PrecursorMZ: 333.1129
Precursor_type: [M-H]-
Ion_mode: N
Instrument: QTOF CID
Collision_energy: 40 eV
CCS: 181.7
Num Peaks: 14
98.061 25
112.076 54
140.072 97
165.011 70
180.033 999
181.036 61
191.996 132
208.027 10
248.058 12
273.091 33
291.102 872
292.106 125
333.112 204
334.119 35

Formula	C16H19ClN4O2
Smiles	CC(=O)N1CCC(C)(C(=O)Nc2nc3cccc(Cl)c3n2C)C1
Name	1-acetyl-N-(7-chloro-1-methyl-1H-1,3-benzodiazol-2-yl)-3-methylpyrrolidine-3-carboxamide
